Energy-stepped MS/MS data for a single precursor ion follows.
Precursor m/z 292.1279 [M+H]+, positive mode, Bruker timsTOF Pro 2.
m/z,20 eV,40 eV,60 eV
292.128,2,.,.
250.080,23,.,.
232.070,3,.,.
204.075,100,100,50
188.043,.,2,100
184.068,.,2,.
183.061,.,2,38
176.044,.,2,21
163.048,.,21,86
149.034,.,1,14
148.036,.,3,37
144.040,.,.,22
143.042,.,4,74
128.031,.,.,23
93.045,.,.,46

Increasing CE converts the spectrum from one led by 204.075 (C8H9F3N3+) to one led by 188.043 (C7H5F3N3+).
1. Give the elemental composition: C12H16F3N3O2
2. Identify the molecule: propan-2-yl 2-{methyl[4-(trifluoromethyl)pyrimidin-2-yl]amino}propanoate
3. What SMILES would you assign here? CC(C)OC(=O)C(C)N(C)c1nccc(C(F)(F)F)n1
